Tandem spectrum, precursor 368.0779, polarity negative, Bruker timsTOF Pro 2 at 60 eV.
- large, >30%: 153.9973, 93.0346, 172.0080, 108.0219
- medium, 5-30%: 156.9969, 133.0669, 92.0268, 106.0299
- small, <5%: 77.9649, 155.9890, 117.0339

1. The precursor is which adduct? [M-H]-
2. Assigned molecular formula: C17H17F2NO4S
3. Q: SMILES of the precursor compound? O=S(=O)(NCC1CCOc2ccccc21)c1ccccc1OC(F)F
